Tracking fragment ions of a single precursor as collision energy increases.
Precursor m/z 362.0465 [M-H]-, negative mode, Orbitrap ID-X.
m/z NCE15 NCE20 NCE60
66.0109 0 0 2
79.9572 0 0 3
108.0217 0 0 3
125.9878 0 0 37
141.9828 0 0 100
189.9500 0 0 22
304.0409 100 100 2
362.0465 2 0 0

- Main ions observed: 304.0409 C12H15ClNO4S-, 189.9500 C6H3ClO3S-, 125.9878 C6H3ClO-
- Best-fit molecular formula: C14H18ClNO6S
- Write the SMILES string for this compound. COC1CC(N(C)S(=O)(=O)c2ccc(OCC(=O)O)c(Cl)c2)C1
